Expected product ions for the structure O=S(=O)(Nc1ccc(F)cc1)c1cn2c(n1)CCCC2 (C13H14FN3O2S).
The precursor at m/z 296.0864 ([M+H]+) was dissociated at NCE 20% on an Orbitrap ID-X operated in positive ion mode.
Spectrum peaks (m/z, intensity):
<peaks>
111.048 : 17%
123.092 : 27%
137.071 : 6%
203.049 : 100%
296.086 : 84%
</peaks>
